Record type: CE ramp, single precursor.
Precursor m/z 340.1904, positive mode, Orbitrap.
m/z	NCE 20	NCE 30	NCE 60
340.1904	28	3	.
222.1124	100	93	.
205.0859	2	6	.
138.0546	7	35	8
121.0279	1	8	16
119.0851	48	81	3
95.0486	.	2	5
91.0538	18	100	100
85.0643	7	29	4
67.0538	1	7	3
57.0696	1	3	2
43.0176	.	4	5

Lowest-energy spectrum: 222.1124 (C12H16NO3+) on top. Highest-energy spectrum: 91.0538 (C7H7+) on top.
1. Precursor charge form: [M+H]+
2. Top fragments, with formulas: 222.1124 C12H16NO3+, 138.0546 C7H8NO2+, 121.0279 C7H5O2+, 119.0851 C9H11+, 91.0538 C7H7+, 85.0643 C5H9O+
3. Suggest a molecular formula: C21H25NO3
4. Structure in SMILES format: CCC(NC(=O)c1ccc(OCC2CCCO2)cc1)c1ccccc1
